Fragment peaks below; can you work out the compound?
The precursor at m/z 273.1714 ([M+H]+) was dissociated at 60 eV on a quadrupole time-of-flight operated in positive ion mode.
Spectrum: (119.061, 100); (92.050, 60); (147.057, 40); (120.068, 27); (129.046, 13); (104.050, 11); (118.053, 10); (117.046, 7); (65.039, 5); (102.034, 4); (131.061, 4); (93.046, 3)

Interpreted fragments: 147.057 C8H7N2O+; 129.046 C8H5N2+; 120.068 C7H8N2+; 119.061 C7H7N2+; 92.050 C6H6N+
To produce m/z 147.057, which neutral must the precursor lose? C7H14N2
What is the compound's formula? C15H20N4O
What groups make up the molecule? amide, primary amine, pyridine, pyrrolidine
Structure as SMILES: C12(CCC1)CN(C(=O)c1ccnc3c1CCN3)CC2N
